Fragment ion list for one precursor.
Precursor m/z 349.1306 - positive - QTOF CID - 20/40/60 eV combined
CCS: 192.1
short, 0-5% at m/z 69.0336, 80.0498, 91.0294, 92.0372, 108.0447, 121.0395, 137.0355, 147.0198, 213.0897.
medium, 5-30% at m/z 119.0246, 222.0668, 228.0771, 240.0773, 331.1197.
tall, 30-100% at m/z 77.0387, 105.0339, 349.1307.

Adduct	[M+H]+
Neutral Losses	H2O (water) to 331.1197
Formula	C19H16N4O3
Smiles	O=C(Nc1ccc(NC(=O)c2cc(C3CC3)on2)cn1)c1ccccc1
